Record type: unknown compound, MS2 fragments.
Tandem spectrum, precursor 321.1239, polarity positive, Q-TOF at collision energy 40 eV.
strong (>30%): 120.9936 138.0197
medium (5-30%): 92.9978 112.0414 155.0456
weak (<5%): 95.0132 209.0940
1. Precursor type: [M+H]+
2. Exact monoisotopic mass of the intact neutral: 320.1172
3. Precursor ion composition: C16H18FN2O4+
4. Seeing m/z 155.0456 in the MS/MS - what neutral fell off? C10H11FO
5. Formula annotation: C16H17FN2O4
6. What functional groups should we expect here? amide, benzene ring, furan, aryl fluoride
7. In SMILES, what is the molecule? CCC(CNC(=O)c1coc(C(N)=O)c1)Oc1cccc(F)c1
8. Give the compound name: N4-[2-(3-fluorophenoxy)butyl]furan-2,4-dicarboxamide
